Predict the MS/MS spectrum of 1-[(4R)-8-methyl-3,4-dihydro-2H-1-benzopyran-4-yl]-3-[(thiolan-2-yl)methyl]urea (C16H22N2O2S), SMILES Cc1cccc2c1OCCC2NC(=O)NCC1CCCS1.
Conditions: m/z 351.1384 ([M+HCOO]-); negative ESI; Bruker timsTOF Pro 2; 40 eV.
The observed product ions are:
107.047 9
107.050 15 C7H7O-
107.991 2
116.053 59 C5H10NS-
132.046 7 C8H6NO-
134.063 7 C8H8NO-
162.092 100 C10H12NO-
CCS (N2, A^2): 200.2
